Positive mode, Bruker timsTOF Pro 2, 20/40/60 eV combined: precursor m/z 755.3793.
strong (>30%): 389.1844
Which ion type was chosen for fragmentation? [2M+Na]+. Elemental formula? C22H26N2O3.
